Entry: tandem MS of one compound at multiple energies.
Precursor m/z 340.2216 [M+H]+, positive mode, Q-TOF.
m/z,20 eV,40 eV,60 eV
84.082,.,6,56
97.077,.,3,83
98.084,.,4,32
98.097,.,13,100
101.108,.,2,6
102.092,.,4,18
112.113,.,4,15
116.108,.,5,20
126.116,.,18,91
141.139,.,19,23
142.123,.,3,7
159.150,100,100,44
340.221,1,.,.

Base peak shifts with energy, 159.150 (C8H19N2O+) first, then 98.097 (C6H12N+) at the top of the ramp.
- Top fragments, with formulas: 159.150 C8H19N2O+; 141.139 C8H17N2+; 126.116 C7H14N2+; 116.108 C6H14NO+; 112.113 C7H14N+; 102.092 C5H12NO+; 98.097 C6H12N+; 98.084 C5H10N2+
- Molecular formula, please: C15H28F3N3O2
- Propose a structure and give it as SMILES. CCC(C)C(NC(=O)N1CCN(CC(C)O)CC1C)C(F)(F)F
- Proper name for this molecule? 4-(2-hydroxypropyl)-2-methyl-N-(1,1,1-trifluoro-3-methylpentan-2-yl)piperazine-1-carboxamide
